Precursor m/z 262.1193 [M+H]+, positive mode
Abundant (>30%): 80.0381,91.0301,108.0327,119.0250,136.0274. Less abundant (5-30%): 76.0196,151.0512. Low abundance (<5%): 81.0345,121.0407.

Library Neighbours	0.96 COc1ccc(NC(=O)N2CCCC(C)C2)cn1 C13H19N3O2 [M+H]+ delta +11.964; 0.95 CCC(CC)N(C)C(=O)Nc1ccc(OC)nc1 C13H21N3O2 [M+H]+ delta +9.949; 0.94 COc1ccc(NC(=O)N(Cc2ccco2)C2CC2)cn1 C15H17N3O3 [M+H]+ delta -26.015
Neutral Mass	261.1113
Candidate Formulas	C13H15N3O3 (+2.6 ppm), C11H20NO4P (-3.7 ppm), C12H20ClNO3 (-4.4 ppm), C10H19ClF3NO (+5.0 ppm); 15 CHNOPSFCl formulas within 10 ppm
Formula	C13H15N3O3
Smiles	COc1ccc(NC(=O)N(C)Cc2ccco2)cn1
Instrument	Bruker timsTOF Pro 2
Collision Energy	60 eV
Ccs	159.8
